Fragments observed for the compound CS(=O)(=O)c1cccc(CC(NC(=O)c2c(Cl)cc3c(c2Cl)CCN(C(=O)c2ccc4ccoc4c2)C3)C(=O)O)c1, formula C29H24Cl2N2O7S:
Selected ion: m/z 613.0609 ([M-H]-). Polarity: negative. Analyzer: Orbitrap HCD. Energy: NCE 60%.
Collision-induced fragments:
strong (>30%): 63.9620 [O2S-] 78.9856 [CH3O2S-] 117.0707 154.0092 169.0328 [C8H9O2S-] 194.0278 [C9H8NO2S-]
medium (5-30%): 115.0426 [C8H5N-] 179.0045 181.0329 [C9H9O2S-] 196.0433 [C9H10NO2S-] 225.0226
